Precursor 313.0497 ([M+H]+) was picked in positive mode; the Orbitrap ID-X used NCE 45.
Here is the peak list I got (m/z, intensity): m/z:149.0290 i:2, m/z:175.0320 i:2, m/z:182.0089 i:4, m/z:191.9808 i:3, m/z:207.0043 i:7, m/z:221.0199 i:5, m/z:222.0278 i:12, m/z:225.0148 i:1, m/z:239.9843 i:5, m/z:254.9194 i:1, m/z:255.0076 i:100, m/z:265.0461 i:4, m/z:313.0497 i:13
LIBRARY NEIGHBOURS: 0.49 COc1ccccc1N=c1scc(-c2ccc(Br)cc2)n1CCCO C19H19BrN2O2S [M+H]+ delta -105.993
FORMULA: C13H16N2OS3
FRAGMENTS: 255.0076 C10H11N2S3+; 239.9843 C9H8N2S3+; 222.0278 C10H10N2S2+; 221.0199 C10H9N2S2+; 207.0043 C9H7N2S2+
RDBE: 7
SMILES: CSc1nc(SC)c2c3c(sc2n1)COC(C)(C)C3
